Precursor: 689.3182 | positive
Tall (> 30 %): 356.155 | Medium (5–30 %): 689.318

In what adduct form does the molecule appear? [2M+Na]+. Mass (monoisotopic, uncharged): 333.1653. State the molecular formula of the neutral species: C18H21F2N3O. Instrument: Bruker timsTOF Pro 2. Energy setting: 20 eV. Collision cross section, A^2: 268.7.
